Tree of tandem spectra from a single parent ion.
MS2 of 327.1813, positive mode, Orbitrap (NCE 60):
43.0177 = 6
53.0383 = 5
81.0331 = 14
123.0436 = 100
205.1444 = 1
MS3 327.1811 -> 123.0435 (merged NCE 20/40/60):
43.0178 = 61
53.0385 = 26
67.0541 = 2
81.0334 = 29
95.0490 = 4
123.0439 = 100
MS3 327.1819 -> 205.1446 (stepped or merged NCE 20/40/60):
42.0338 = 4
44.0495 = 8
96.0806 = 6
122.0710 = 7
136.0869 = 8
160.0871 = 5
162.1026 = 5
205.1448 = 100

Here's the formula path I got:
C18H23N4O2+ -(C11H16N4)-> C7H7O2+
C18H23N4O2+ -(C7H6O2)-> C11H17N4+
adduct: [M+H]+
formula: C18H22N4O2
smiles: Cc1ccnc(N2CC3CN(C(=O)c4cc(C)oc4C)CC3C2)n1
